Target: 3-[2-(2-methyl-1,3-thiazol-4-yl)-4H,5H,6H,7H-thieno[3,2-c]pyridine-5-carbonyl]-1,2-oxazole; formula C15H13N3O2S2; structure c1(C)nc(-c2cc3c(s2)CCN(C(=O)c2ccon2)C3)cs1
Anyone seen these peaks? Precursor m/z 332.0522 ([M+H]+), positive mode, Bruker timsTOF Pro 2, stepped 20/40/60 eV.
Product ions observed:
332.0529 100%
220.0257 71%
208.0258 47%
134.0193 24%
187.0461 19%
135.0264 16%
166.9992 11%
178.9990 11%
CCS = 182.0
